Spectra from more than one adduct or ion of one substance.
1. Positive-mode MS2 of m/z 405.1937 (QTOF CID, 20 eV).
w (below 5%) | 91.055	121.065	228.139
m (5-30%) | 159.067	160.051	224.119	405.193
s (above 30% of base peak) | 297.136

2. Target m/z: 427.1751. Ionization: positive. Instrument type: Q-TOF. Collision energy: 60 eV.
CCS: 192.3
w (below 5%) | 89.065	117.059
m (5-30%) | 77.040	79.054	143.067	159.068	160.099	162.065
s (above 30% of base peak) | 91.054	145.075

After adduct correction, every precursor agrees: 404.1864 from 405.1937 as [M+H]+; 404.1859 from 427.1751 as [M+Na]+.
What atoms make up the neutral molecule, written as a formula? C23H24N4O3
Major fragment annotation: from the [M+H]+ precursor, 297.136 C16H17N4O2+; 160.051 C8H6N3O+; 159.067 C8H7N4+; 121.065 C8H9O+
Assigned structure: Cc1ccn2ncc(C(=O)NC3C4CCC(C4)C3C(=O)OCc3ccccc3)c2n1
Can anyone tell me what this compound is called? benzyl 3-{5-methylpyrazolo[1,5-a]pyrimidine-3-amido}bicyclo[2.2.1]heptane-2-carboxylate
